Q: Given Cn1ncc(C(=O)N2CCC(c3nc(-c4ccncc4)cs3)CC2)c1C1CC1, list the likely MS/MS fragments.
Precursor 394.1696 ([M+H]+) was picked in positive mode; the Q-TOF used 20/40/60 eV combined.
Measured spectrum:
>30%	121.0765, 149.0713, 394.1702
5-30%	80.0501, 94.0656, 229.0800
<5%	82.0658, 93.0579, 104.0500, 105.0456, 106.0528, 136.0220, 189.0488, 201.0485, 203.0639, 272.0858
